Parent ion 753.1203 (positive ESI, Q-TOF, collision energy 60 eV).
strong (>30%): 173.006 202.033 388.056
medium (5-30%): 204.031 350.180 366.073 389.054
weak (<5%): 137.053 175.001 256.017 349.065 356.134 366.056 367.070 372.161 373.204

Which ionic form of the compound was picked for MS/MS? [2M+Na]+. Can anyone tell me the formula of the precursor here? C32H26F4N6NaO6S2+. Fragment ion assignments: 202.033 C8H9FNO2S+. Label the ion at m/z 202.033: C8H9FNO2S+. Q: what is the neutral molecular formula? C16H13F2N3O3S. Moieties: sulfonamide, benzene ring, aryl fluoride. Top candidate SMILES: Cc1ccc(F)c(S(=O)(=O)NCc2noc(-c3cccc(F)c3)n2)c1.
